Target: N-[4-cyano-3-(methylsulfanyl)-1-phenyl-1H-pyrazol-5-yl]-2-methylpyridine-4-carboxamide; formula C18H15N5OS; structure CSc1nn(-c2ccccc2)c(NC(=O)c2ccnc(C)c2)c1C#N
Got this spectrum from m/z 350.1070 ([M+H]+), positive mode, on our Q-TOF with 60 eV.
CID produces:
strong (above 30% of base peak): 92.0500 [C6H6N+] 93.0578 [C6H7N+]
medium (5-30%): 119.0611 [C7H7N2+]
weak (below 5%): 78.0341 [C5H4N+] 120.0455 [C7H6NO+] 134.0721 157.0640 184.0999
